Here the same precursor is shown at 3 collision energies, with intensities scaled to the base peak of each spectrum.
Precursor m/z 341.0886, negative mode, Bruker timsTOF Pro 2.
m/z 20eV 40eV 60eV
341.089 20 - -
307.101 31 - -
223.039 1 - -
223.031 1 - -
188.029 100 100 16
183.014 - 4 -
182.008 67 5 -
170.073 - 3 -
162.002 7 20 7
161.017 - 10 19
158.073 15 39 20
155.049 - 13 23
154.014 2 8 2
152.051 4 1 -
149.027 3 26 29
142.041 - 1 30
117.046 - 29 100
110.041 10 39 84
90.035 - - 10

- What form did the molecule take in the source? [M-H]-
- Which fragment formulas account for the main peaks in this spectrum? 188.029 C9H6N3S-; 182.008 C8H5FNOS-; 162.002 C8H4NOS-; 158.073 C9H8N3-; 142.041 C8H4N3-; 110.041 C6H5FN-
- Composition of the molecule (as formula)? C17H15FN4OS
- Best-matching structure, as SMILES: Nc1nc(CSCC(=O)Nc2cccc(F)c2)nc2ccccc12
